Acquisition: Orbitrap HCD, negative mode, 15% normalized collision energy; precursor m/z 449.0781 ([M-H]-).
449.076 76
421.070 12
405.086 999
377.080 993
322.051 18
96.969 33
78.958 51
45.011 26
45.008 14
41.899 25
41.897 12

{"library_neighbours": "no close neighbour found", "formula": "C17H16FN6O6P", "name": "Tedizolid phosphate", "smiles": "Cn1nnc(-c2ccc(-c3ccc(N4CC(COP(=O)(O)O)OC4=O)cc3F)cn2)n1"}
